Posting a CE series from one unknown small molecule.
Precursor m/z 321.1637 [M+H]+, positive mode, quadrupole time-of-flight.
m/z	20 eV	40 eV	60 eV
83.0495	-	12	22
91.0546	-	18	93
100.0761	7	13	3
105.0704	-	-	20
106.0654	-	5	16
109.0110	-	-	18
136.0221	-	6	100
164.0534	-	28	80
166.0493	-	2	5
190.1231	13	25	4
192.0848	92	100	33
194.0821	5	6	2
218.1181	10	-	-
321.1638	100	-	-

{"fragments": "218.1181 C13H16NO2+, 192.0848 C11H14NS+, 190.1231 C12H16NO+, 164.0534 C9H10NS+, 106.0654 C7H8N+, 100.0761 C5H10NO+, 91.0546 C7H7+, 83.0495 C5H7O+", "formula": "C17H24N2O2S", "smiles": "O=C(NCC1CCCO1)C(c1ccccc1)N1CCSCC1", "name": "N-[(oxolan-2-yl)methyl]-2-phenyl-2-(thiomorpholin-4-yl)acetamide"}
